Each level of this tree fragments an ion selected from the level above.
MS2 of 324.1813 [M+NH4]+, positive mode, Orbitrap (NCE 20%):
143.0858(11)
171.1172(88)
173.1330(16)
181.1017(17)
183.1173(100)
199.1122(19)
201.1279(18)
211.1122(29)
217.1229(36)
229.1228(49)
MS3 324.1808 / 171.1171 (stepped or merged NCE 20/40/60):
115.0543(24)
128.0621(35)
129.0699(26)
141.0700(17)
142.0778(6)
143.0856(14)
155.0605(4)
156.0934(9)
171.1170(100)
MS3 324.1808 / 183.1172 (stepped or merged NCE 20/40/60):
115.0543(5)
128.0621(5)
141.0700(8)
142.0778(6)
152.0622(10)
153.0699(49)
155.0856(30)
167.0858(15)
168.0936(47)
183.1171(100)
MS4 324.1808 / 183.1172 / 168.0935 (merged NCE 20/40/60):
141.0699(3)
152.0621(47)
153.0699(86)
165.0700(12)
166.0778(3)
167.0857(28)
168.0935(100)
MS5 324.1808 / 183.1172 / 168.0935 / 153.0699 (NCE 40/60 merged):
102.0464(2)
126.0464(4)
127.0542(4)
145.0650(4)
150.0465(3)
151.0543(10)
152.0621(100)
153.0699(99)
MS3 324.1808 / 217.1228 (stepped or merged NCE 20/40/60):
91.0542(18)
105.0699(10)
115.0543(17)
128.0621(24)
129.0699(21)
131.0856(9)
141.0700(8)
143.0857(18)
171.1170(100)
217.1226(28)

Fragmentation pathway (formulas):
C17H26NO5+, minus C4H11NO5 gives C13H15+
C17H26NO5+, minus C3H11NO5 gives C14H15+, minus CH3 gives C13H12+, minus CH3 gives C12H9+
C17H26NO5+, minus C3H9NO3 gives C14H17O2+
Formula	C17H22O5
Smiles	C=C1C(=O)OC2C=C(COC(C)=O)CCC=C(CO)CCC12
Name	Perymeniolide
Reported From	Perymenium mendezii, Dicoma tomentosa and others
